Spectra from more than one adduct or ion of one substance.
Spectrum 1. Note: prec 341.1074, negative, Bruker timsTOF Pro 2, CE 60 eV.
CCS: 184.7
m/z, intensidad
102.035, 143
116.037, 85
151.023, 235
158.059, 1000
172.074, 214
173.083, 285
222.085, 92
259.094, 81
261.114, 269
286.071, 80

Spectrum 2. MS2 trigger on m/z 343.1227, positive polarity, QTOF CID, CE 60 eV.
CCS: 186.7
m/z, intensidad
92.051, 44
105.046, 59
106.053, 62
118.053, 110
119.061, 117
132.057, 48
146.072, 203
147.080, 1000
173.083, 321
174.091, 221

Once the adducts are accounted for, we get 342.1147 from 341.1074 as [M-H]-; 342.1154 from 343.1227 as [M+H]+.
Formula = C17H18N4O2S
Fragments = from the [M-H]- precursor, 173.083 C9H9N4-, 151.023 C8H7OS-
Name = 2,5-dimethyl-N-[3-(1-methyl-1H-1,2,4-triazol-3-yl)phenyl]benzene-1-sulfonamide
Smiles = Cc1ccc(C)c(S(=O)(=O)Nc2cccc(-c3ncn(C)n3)c2)c1
